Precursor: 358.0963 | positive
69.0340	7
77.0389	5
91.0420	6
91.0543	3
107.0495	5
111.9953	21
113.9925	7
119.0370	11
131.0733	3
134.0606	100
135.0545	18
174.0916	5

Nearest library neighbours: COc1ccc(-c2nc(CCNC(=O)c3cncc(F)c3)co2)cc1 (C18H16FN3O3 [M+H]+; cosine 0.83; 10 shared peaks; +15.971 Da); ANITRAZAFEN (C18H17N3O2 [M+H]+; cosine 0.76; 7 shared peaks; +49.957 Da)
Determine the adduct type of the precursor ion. [M+H]+
Formula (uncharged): C18H16ClN3O3
Assign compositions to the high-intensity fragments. 135.0545 C7H7N2O+; 134.0606 C8H8NO+; 111.9953 C5H3ClN+
Which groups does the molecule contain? amide, methoxy, benzene ring, pyridine, aryl chloride
Output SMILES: COc1ccc(-c2nc(CCNC(=O)c3cc(Cl)ccn3)co2)cc1
Which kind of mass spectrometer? Bruker timsTOF Pro 2
Which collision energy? 60 eV
CCS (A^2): 183.3
